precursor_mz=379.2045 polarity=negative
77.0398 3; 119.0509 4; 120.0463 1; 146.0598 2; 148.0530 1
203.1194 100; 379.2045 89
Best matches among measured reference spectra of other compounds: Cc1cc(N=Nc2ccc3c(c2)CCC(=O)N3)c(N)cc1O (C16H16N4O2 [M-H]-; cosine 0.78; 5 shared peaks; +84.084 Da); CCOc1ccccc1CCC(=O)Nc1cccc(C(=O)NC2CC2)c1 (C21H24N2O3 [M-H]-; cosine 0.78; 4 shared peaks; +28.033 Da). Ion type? [M-H]-. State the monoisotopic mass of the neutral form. 380.2100. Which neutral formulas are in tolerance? C20H29FN2O4 (+1.7 ppm), C16H28N8OS (+2.9 ppm), C23H28N2O3 (+4.7 ppm), C17H33FN2O4S (-7.2 ppm); 52 CHNOPSFCl formulas within 10 ppm. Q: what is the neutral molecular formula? C23H28N2O3. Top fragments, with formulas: 203.1194 C12H15N2O-, 119.0509 C8H7O-, 77.0398 C6H5-. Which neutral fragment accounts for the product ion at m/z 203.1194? C11H12O2. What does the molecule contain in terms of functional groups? amide, benzene ring, piperidine. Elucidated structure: CCOc1ccccc1CCC(=O)N1CCC(NC(=O)c2ccccc2)CC1. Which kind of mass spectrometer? Bruker timsTOF Pro 2. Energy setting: stepped 20/40/60 eV. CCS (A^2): 202.9.
